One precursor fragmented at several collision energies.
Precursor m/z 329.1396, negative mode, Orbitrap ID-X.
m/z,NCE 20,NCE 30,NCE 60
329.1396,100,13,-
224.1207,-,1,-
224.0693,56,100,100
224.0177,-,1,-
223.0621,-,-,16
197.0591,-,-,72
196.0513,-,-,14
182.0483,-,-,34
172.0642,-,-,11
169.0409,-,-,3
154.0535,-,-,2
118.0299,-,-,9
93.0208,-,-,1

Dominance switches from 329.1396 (C20H17N4O-) to 224.0693 (C12H8N4O-) across the collision energy range.
Adduct: [M-H]-
Fragments: 224.0693 C12H8N4O-; 223.0621 C12H7N4O-
Formula: C20H18N4O
Class: Pyrroles / Substituted pyrroles
Smiles: CC(Nc1ncnc2[nH]c(-c3ccc(O)cc3)cc12)c1ccccc1
